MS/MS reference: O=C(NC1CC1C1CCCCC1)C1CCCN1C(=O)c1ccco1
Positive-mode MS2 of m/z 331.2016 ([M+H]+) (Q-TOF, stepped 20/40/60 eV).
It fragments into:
<MZ>95.013 164.071 192.066</MZ>
<ab>100 83 24</ab>
CCS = 187.7
